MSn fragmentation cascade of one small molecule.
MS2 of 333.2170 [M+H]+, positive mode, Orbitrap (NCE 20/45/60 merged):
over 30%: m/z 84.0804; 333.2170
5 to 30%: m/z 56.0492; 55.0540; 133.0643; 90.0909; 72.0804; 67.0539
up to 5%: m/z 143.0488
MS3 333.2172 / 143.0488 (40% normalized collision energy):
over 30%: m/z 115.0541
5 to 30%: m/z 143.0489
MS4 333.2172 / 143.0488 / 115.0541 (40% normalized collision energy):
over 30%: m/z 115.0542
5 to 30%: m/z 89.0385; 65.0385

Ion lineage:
C19H29N2O3+, minus C9H22N2O2 gives C10H7O+, minus CO gives C9H7+
1. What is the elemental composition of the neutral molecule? C19H28N2O3
2. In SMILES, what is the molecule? c1ccc2c(c1)CC(O)(C(=O)N1CCC(N(C)CCCO)CC1)C2
